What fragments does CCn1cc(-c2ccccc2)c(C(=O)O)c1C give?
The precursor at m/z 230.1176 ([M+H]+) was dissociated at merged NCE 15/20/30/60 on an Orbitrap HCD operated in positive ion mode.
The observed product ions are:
Short (≤ 5 %): 154.0651 [C11H8N+]	155.0731 [C11H9N+]	157.0886 [C11H11N+]	168.0809 [C12H10N+]	169.0523 [C11H7NO+]	184.0758 [C12H10NO+]
Medium (5–30 %): 115.0542	128.0620	129.0699	143.0730 [C10H9N+]	156.0807 [C11H10N+]	182.0602 [C12H8NO+]	183.0680 [C12H9NO+]	186.1277 [C13H16N+]	230.1177 [C14H16NO2+]
Tall (> 30 %): 212.1070 [C14H14NO+]
